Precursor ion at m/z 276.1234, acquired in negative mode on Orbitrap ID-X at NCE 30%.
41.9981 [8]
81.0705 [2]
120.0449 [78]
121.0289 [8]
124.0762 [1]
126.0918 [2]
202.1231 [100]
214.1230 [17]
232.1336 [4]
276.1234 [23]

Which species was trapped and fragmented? [M-H]-
Determine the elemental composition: C15H19NO4
Write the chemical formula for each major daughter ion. 214.1230 C14H16NO-, 202.1231 C13H16NO-, 121.0289 C7H5O2-, 120.0449 C7H6NO-, 41.9981 CNO-
Telltale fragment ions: 41.9981 = cyanate
Output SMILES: c1cc(C(=O)O)ccc1C(=O)N1CCCC1CCCO
